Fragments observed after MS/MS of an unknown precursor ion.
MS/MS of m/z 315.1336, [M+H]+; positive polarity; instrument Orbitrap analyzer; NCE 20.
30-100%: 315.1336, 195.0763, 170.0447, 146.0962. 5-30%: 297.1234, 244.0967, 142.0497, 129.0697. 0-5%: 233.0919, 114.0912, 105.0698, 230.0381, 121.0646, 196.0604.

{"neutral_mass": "314.1267", "precursor_ion": "C17H19N2O4+", "fragments": "297.1234 C17H17N2O3+; 195.0763 C9H11N2O3+; 146.0962 C10H12N+", "neutral_losses": "H2O (water) to 297.1234", "formula": "C17H18N2O4", "rdbe": "10", "groups": "amide, methoxy, benzene ring, pyridine, morpholine", "smiles": "COc1c[nH]c(C(=O)N2CCOC(c3ccccc3)C2)cc1=O"}
